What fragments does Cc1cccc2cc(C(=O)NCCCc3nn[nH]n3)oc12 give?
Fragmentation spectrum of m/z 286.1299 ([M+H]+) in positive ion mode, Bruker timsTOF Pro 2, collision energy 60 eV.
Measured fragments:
(77.039, 186)
(102.047, 42)
(103.055, 1000)
(159.045, 430)
